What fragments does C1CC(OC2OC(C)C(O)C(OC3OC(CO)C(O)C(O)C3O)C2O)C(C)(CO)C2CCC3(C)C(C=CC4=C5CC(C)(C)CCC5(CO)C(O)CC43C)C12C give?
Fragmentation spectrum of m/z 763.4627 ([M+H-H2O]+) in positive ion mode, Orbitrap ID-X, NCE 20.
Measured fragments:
m/z	intensité	attribution
75.044	236	C3H7O2+
85.028	167	C4H5O2+
129.054	114	C6H9O3+
145.049	271	C6H9O4+
147.065	126	C6H11O4+
187.148	113	C14H19+
193.159	193	C13H21O+
379.300	130	C27H39O+
407.331	170	C29H43O+
419.331	291	C30H43O+
437.342	1000	C30H45O2+
455.350	262	C30H47O3+
